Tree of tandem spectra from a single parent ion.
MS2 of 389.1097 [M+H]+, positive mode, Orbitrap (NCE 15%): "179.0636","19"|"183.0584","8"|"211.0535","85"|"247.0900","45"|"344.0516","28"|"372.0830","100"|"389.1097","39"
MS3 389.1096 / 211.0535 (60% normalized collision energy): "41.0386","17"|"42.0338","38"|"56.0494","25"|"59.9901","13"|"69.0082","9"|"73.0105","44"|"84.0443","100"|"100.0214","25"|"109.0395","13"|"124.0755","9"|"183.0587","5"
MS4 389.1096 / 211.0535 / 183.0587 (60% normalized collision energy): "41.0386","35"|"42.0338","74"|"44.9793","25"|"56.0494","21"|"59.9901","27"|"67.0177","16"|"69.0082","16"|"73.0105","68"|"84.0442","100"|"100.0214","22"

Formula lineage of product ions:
C18H21N4O2S2+, minus C9H10N2S gives C9H11N2O2S+, minus CO gives C8H11N2OS+
{"formula": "C18H20N4O2S2", "smiles": "s1c2c(c(C#N)c1NC(=O)C(CC)Sc1nc(=O)cc(C)[nH]1)CCCC2"}
